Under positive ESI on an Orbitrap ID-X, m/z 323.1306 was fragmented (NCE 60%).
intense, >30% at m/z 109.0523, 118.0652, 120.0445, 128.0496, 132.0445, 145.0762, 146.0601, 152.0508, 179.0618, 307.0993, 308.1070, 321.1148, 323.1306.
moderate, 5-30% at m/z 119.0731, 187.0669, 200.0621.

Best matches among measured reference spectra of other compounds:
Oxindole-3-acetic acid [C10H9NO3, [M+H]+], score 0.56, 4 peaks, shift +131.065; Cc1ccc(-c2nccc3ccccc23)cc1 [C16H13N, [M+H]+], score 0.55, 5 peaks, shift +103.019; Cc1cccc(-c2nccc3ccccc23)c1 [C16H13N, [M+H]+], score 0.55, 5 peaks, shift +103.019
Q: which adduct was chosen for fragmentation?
[M+H]+
Elemental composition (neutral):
C18H15FN4O
What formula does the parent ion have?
C18H16FN4O+
What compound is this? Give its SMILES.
Oc1ccc(Nc2nc(N3CCc4ccccc43)ncc2F)cc1
